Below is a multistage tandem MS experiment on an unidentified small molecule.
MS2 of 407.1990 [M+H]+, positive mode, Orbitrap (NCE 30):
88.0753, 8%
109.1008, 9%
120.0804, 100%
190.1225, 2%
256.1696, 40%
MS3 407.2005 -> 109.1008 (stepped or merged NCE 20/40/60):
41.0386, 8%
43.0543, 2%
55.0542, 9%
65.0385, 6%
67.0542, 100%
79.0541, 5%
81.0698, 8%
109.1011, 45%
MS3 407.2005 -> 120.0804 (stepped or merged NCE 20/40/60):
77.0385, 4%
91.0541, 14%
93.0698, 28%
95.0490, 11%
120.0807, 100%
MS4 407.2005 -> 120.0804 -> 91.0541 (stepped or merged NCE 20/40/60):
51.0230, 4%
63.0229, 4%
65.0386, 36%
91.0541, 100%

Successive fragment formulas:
C21H31N2O4S+ -(C13H18N2O4S)-> C8H13+
C21H31N2O4S+ -(C13H21NO4S)-> C8H10N+ -(CH3N)-> C7H7+
Predicted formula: C21H30N2O4S. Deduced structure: O=C(CC1CC2CCC1C2)NCc1ccccc1CS(=O)(=O)N1CCOCC1.
